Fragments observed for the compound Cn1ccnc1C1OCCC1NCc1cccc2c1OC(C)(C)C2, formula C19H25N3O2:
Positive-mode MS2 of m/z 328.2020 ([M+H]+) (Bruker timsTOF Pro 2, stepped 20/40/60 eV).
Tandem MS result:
moz: 91.0549 abundance: 163 assignment: C7H7+
moz: 105.0706 abundance: 44 assignment: C8H9+
moz: 119.0500 abundance: 307 assignment: C8H7O+
moz: 133.0657 abundance: 20 assignment: C9H9O+
moz: 133.1021 abundance: 21 assignment: C10H13+
moz: 161.0974 abundance: 999 assignment: C11H13O+
moz: 328.2022 abundance: 348 assignment: C19H26N3O2+
